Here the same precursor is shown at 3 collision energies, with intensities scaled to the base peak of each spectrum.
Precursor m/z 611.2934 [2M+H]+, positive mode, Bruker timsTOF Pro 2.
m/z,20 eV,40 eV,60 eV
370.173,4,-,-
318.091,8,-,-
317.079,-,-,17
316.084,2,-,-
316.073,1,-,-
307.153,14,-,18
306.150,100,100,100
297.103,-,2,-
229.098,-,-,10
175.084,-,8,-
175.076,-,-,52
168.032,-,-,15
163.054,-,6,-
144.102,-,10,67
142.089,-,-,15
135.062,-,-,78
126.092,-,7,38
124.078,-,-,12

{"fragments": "306.150 C17H21FNO3+; 144.102 C7H14NO2+; 126.092 C7H12NO+", "formula": "C17H20FNO3", "smiles": "CC1CN(C(=O)CC=Cc2ccc(F)cc2)CCC1C(=O)O"}
